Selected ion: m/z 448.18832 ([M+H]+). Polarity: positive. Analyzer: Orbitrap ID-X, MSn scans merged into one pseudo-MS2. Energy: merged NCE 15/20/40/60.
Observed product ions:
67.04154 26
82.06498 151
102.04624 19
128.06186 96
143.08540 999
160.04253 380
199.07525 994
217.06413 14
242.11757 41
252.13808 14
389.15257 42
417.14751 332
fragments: 417.14751 C21H25N2O5S+, 389.15257 C20H25N2O4S+, 242.11757 C15H16NO2+, 199.07525 C13H11O2+, 160.04253 C6H10NO2S+, 143.08540 C11H11+, 128.06186 C10H8+, 82.06498 C5H8N+
formula: C22H29N3O5S
smiles: CCc1ccc(-c2ccc(C(=O)N(CC(=O)NC)CC3CCN(S(C)(=O)=O)C3)o2)cc1
